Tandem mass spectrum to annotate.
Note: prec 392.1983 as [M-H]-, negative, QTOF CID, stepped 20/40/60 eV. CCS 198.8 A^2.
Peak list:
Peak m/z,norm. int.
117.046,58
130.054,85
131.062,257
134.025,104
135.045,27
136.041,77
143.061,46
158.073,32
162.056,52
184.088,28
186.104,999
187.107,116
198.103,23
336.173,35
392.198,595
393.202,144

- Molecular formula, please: C23H27N3O3
- SMILES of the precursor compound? CCOc1cc(CN2CCCC2c2nc3ccccc3[nH]2)ccc1OC(=O)CC
- Name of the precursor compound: 4-{[2-(1H-1,3-benzodiazol-2-yl)pyrrolidin-1-yl]methyl}-2-ethoxyphenyl propanoate
